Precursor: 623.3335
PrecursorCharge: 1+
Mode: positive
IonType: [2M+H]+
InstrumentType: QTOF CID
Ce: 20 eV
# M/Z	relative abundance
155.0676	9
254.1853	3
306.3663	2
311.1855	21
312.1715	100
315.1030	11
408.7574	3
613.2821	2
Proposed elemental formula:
C18H21N3O2
Fragment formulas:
312.1715 C18H22N3O2+
